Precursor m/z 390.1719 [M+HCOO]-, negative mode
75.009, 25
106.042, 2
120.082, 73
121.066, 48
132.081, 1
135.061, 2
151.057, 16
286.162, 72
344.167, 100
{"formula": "C20H24FNO3", "smiles": "Cc1cc(C)cc(OCC(=O)NCC(CO)Cc2ccc(F)cc2)c1", "instrument": "Bruker timsTOF Pro 2", "collision_energy": "stepped 20/40/60 eV", "ccs": "194.1"}
